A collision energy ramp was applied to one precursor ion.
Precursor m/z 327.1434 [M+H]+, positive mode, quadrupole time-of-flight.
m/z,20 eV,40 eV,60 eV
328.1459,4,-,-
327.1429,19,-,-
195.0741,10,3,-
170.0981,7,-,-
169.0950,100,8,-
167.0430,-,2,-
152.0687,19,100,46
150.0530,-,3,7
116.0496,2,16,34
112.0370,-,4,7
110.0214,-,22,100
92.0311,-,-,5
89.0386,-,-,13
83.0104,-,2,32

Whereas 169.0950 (C6H12F3N2+) is the most intense fragment under gentle conditions, 110.0214 (C3H3F3N+) prevails under harsh ones.
- Molecular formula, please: C15H17F3N4O
- What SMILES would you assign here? N1(CC(F)(F)F)CCC(NC(=O)NCc2cccc(C#N)c2)C1
